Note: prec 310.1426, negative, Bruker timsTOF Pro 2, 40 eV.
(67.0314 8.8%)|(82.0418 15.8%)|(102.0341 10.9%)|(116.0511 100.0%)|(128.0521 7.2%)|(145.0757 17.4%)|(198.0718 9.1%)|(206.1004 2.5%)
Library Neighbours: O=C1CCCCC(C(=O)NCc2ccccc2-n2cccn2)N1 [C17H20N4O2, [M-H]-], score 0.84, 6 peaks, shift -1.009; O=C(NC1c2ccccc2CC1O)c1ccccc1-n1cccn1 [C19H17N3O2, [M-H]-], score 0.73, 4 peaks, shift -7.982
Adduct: [M-H]-
Formula: C15H17N7O
Groups: urea, benzene ring, pyrazole
Smiles: Cn1ncnc1CNC(=O)NCc1ccccc1-n1cccn1
